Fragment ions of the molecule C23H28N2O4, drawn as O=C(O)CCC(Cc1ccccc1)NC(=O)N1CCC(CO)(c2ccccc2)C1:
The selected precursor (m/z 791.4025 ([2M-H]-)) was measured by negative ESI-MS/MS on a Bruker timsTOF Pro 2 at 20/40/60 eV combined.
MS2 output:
strong | 395.1992
medium | 218.0825	175.0759
weak | 131.0870
CCS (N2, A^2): 279.6
